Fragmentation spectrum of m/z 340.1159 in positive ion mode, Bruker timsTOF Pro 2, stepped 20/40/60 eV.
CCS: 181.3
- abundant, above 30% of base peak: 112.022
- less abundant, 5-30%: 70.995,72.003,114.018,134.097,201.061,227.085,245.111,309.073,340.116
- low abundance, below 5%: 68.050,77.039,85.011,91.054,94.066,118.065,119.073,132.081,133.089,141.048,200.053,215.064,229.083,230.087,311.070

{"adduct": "[M+H]+", "neutral_mass": "339.1075", "precursor_ion": "C15H22N3O2S2+", "fragments": "309.073 C14H17N2O2S2+; 227.085 C10H15N2O2S+; 112.022 C5H6NS+", "neutral_losses": "CH5N (methylamine) to 309.073", "formula": "C15H21N3O2S2", "rdbe": "7", "groups": "aniline nitrogen; sulfonamide; benzene ring; thiazole", "smiles": "Cc1csc(CN(C)S(=O)(=O)c2ccc(C)c(N(C)C)c2)n1"}
